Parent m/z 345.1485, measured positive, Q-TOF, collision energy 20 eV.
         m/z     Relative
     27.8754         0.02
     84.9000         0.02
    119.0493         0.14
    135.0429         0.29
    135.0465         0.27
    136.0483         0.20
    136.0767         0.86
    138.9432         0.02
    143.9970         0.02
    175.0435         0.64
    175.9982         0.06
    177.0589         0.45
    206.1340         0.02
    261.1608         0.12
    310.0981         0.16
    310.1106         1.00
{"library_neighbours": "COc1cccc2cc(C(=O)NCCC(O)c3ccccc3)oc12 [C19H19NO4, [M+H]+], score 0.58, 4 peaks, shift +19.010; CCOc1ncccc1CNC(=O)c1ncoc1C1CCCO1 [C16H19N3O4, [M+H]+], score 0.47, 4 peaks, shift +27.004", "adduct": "[M+NH4]+", "neutral_mass": "327.1140", "formula": "C15H21NO5S", "fragments": "310.1106 C15H20NO4S+, 177.0589 C7H13O3S+, 175.0435 C7H11O3S+, 136.0767 C8H10NO+, 135.0465 C5H11O2S+, 135.0429 C8H7O2+, 119.0493 C8H7O+", "smiles": "O=C(O)c1cccc(CNS(=O)(=O)CCC2CCOCC2)c1", "name": "3-{[2-(oxan-4-yl)ethanesulfonamido]methyl}benzoic acid"}
